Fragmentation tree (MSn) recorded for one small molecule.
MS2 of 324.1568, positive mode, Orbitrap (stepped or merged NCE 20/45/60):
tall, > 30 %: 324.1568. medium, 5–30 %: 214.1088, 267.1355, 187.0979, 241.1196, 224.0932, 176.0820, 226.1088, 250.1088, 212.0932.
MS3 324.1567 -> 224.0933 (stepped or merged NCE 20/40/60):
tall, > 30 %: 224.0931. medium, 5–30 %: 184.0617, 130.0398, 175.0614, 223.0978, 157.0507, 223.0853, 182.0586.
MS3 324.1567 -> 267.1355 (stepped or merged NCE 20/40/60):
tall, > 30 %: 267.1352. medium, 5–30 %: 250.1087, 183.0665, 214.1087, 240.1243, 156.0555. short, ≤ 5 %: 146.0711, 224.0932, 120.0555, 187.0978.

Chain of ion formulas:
C16H18N7O+ -(C4H8N2O)-> C12H10N5+
C16H18N7O+ -(C2H3NO)-> C14H15N6+
{"adduct": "[M+H]+", "formula": "C16H17N7O", "smiles": "O=C1NCCC1n1cc(Nc2nccn3nc(C4CC4)cc23)cn1"}
